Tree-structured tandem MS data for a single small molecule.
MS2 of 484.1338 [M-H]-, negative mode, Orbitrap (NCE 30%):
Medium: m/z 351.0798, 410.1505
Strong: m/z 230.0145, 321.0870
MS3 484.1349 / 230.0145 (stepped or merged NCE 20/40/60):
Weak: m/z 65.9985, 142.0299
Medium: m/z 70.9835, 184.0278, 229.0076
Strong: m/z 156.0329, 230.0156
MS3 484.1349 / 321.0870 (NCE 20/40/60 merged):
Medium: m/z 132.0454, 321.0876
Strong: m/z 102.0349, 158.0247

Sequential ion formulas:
C27H22N3O4S-, minus C16H16NO2 gives C11H6N2O2S-
Q: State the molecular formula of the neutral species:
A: C27H23N3O4S
Q: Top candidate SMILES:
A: COc1cccc(Cn2c(SCC(=O)NCc3ccccc3)nc3c(oc4ccccc43)c2=O)c1
